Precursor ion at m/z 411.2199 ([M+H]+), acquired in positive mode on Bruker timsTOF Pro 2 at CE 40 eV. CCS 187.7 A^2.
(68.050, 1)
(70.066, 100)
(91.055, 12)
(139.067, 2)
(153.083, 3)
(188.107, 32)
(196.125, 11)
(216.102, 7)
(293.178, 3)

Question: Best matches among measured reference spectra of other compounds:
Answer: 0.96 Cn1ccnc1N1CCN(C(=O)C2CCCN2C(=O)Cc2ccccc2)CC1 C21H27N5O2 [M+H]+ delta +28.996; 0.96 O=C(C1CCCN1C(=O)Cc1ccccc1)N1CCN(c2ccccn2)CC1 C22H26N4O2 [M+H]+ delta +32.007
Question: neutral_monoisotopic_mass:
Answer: 410.2118
Question: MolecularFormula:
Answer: C23H27FN4O2
Question: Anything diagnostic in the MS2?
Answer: 91.055 = benzyl/tropylium; 70.066 = pyrrolinium (proline/pyrrolidine immonium)
Question: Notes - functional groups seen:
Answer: amide, benzene ring, pyridine, pyrrolidine, aryl fluoride
Question: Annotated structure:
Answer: O=C(C1CCCN1C(=O)Cc1ccccc1)N1CCCN(c2ncccc2F)CC1
Question: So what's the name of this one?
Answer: 1-{2-[4-(3-fluoropyridin-2-yl)-1,4-diazepane-1-carbonyl]pyrrolidin-1-yl}-2-phenylethan-1-one
